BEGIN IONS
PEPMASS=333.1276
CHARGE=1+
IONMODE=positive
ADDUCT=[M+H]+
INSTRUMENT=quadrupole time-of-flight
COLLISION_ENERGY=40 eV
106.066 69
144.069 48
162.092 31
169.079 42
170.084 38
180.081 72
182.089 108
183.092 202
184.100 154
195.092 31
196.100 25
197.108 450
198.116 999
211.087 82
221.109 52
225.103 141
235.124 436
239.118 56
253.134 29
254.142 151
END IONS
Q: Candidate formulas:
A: C10H26ClN4O2PS (+0.2 ppm), C17H18ClFN4 (-0.2 ppm), C17H20N2O3S (+2.6 ppm), C13H20N2O8 (-4.9 ppm), C16H23Cl2FN2 (-5.7 ppm); 75 CHNOPSFCl formulas within 10 ppm
Q: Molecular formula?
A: C17H20N2O3S
Q: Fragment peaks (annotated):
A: 235.124 C16H15N2+; 197.108 C13H13N2+; 183.092 C12H11N2+
Q: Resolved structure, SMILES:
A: CC(C(=O)Nc1ccccc1N(C)c1ccccc1)S(C)(=O)=O
